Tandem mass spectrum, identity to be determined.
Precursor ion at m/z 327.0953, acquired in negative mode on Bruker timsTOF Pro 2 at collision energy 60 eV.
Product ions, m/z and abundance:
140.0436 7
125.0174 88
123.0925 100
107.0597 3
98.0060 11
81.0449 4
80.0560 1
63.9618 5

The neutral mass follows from [M-H]- as 327.0953 + 1.0073 = 328.1026 Da.
Accurate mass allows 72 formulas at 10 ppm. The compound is C13H20N4O2S2 (-0.6 ppm, 6 rings plus double bonds).
Top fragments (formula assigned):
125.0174 C5H5N2S-, loss of C8H14N2O2S
123.0925 C7H11N2-, loss of C6H8N2O2S2
107.0597 C6H7N2-, loss of C7H12N2O2S2
81.0449 C4H5N2-, loss of C9H14N2O2S2
63.9618 O2S-, loss of C13H19N4S
The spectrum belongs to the C13H20N4O2S2 compound CC(C)Cn1cnc(S(=O)(=O)Nc2ncc(C(C)C)s2)c1.
